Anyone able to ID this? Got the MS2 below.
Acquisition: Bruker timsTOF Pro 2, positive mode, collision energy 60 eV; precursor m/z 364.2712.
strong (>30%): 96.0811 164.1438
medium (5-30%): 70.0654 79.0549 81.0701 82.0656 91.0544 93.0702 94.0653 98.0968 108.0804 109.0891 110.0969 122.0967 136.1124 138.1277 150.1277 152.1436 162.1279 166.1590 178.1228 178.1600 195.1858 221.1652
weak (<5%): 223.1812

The [M+H]+ assignment implies a neutral mass of 364.2712 - 1.0073 = 363.2639 Da.
For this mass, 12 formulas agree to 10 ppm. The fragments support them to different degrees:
C19H33N5O2 +1.4 ppm, 100%
C14H34ClN9 +3.7 ppm, 51%
C17H32F3N5 +8.1 ppm, 89%
C14H31F2N9 -8.6 ppm, 96%
C24H33N3 -9.7 ppm, 92%
Formula C19H33N5O2 matches the most product ion signal (+1.4 ppm, 6 rings plus double bonds).
Explained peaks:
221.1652 C13H21N2O+, loss of C6H13N3O
195.1858 C12H23N2+, loss of C7H11N3O2
164.1438 C11H18N+, loss of C8H16N4O2
152.1436 C10H18N+, loss of C9H16N4O2
96.0811 C6H10N+, loss of C13H24N4O2
Substructure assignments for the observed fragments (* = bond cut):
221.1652 *CN1CCC(C2CCCCCN2C(*)=O)CC1
195.1858 *CN1CCC(C2CCCCCN2*)CC1
Match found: C19H33N5O2 / Cc1noc(CN2CCC(C3CCCCCN3C(=O)NC(C)C)CC2)n1
